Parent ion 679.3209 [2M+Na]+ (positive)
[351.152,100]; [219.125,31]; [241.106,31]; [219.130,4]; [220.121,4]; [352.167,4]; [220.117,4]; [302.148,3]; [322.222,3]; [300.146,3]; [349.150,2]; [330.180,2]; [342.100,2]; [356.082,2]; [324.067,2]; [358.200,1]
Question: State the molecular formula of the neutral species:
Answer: C16H20N6O2
Question: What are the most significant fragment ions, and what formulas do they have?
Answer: 241.106 C11H14N4NaO+, 219.125 C11H15N4O+
Question: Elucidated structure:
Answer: O=C(Nc1ncccn1)C1CCN(Cc2nc(C3CC3)no2)CC1
Question: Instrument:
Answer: Bruker timsTOF Pro 2
Question: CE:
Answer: 40 eV
Question: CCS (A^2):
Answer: 250.6
